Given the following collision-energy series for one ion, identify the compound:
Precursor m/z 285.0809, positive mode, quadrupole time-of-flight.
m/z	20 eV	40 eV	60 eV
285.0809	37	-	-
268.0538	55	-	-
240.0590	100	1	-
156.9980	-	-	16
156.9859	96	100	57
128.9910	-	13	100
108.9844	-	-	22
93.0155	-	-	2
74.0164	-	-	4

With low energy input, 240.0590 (C12H12ClFNO+) is the prominent product ion; with high energy input, 128.9910 (C6H3ClF+) is.
- Ionized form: [M+H]+
- List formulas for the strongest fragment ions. 268.0538 C13H12ClFNO2+, 240.0590 C12H12ClFNO+, 156.9859 C7H3ClFO+, 128.9910 C6H3ClF+, 108.9844 C6H2Cl+
- What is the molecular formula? C13H14ClFN2O2
- Structure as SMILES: NC(=O)C1CCN(C(=O)c2ccc(Cl)cc2F)CC1
